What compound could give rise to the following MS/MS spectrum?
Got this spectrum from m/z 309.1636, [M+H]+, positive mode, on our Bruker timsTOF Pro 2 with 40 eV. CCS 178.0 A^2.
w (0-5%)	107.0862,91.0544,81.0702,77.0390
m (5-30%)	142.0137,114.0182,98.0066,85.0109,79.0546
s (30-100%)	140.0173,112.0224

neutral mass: 308.1558
fragments: 140.0173 C6H6NOS+, 112.0224 C5H6NS+, 107.0862 C8H11+, 98.0066 C4H4NS+, 79.0546 C6H7+
formula: C16H24N2O2S
groups: amide, thiazole
smiles: C(=O)(CCc1cscn1)NC1CC(OCC)C12CCCC2
